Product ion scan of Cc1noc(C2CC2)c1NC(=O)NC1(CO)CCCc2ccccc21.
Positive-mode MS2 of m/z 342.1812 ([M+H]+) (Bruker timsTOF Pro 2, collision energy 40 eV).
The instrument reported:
80.051, 2 "C5H6N+" | 98.061, 18 "C5H8NO+" | 112.076, 3 "C6H10NO+" | 115.055, 6 "C9H7+" | 117.071, 9 "C9H9+" | 127.055, 5 "C10H7+" | 128.063, 42 "C10H8+" | 131.086, 5 "C10H11+" | 141.071, 2 "C11H9+" | 143.086, 100 "C11H11+" | 161.097, 3 "C11H13O+"
CCS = 178.3
